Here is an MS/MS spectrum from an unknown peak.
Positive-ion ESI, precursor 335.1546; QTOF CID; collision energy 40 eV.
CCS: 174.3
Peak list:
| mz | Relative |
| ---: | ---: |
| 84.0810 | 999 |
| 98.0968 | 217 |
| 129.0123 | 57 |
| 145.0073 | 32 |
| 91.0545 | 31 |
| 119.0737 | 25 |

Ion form [M+H]+; neutral M computed as 335.1546 - 1.0073 = 334.1473.
At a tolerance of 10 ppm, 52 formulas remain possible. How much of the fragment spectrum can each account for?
C21H19FN2O -2.4 ppm, 100%
C16H22N4O2S +2.9 ppm, 100%
C12H22N4O7 -4.6 ppm, 100%
C18H20F2N2O2 -5.9 ppm, 100%
Although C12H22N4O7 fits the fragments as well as C16H22N4O2S does, the formula is C16H22N4O2S (+2.9 ppm, RDBE 8).
Candidate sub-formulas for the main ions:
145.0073 C4H5N2O2S+, loss of C12H18N2
129.0123 C4H5N2OS+, loss of C12H18N2O
98.0968 C6H12N+, loss of C10H11N3O2S
91.0545 C7H7+, loss of C9H16N4O2S
84.0810 C5H10N+, loss of C11H13N3O2S
This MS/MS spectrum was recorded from Cn1cc(S(=O)(=O)N(CCN2CCCC2)c2ccccc2)cn1, which has the formula C16H22N4O2S.
